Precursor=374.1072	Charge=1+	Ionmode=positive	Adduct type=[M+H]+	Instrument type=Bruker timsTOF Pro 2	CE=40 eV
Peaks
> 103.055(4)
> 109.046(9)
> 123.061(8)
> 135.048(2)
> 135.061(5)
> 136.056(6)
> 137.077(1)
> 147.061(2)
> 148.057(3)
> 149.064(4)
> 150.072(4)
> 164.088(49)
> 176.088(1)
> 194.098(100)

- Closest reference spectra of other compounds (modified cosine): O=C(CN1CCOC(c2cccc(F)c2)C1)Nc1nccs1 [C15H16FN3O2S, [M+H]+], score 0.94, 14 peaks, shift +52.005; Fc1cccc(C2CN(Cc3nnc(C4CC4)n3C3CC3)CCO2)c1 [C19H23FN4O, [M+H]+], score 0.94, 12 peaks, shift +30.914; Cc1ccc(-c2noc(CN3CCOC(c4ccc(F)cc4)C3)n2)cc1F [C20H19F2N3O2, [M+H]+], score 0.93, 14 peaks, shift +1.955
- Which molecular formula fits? C19H17ClFN3O2
- Precursor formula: C19H18ClFN3O2+
- Proposed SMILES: Fc1ccccc1C1CN(Cc2nc(-c3cccc(Cl)c3)no2)CCO1
